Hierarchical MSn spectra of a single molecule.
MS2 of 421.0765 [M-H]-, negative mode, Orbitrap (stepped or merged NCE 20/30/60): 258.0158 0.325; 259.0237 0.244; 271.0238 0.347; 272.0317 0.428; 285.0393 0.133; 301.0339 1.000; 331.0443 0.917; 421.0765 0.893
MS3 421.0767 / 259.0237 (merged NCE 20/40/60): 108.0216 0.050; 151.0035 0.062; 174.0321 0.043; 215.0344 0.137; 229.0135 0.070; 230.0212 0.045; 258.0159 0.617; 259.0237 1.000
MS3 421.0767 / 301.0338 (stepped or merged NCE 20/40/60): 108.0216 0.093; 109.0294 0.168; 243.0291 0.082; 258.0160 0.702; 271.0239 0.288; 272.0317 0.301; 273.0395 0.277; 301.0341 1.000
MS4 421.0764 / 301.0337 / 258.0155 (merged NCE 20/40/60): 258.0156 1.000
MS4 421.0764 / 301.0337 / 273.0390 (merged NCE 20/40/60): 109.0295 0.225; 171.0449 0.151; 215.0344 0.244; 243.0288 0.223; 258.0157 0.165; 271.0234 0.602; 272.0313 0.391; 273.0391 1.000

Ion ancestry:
C19H17O11-, minus C6H10O5 gives C13H7O6-
C19H17O11-, minus C4H8O4 gives C15H9O7-, minus C2H3O gives C13H6O6-
C19H17O11-, minus C4H8O4 gives C15H9O7-, minus CO gives C14H9O6-
FORMULA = C19H18O11
CLASS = Organoheterocyclic compounds > Benzopyrans > 1-benzopyrans
SMILES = O=c1c2cc(O)c(O)cc2oc2cc(O)c(C3OC(CO)C(O)C(O)C3O)c(O)c12
NAME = Mangiferin
REPORTED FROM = Mangifera indica, Salacia reticulata, Hypericum sampsonii and 95 more
